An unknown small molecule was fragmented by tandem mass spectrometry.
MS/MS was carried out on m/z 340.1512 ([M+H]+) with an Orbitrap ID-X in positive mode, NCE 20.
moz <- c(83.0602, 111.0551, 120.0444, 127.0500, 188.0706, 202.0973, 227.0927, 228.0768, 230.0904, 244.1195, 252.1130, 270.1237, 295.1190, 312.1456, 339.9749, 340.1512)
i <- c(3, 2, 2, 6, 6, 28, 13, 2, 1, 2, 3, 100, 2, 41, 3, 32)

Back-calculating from [M+H]+, 340.1512 - 1.0073 yields a neutral mass of 339.1439 Da.
Only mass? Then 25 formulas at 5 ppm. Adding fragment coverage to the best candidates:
C13H21ClF3N5 +0.5 ppm, 94%
C16H17N7O2 -1.3 ppm, 100%
C11H20F3N7S -4.1 ppm, 87%
C13H18FN7O3 -4.7 ppm, 93%
C13H21ClF3N5 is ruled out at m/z 111.0551, a fragment that C16H17N7O2 explains as C5H7N2O+.
On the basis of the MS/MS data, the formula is C16H17N7O2 (-1.3 ppm; 12 rings and double bonds).
Product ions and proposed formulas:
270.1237 C15H16N3O2+, loss of CH2N4
202.0973 C11H12N3O+, loss of C5H6N4O
188.0706 C11H10NO2+, loss of C5H8N6
Interpreted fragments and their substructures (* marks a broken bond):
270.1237 *CCCC(=O)Nc1cccc(C(=O)c2nccn2C)c1
202.0973 *Nc1cccc(C(=O)c2nccn2C)c1
188.0706 *CCCC(=O)Nc1cccc(C(*)=O)c1
Output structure Cn1ccnc1C(=O)c1cccc(NC(=O)CCCn2cnnn2)c1, formula C16H17N7O2.
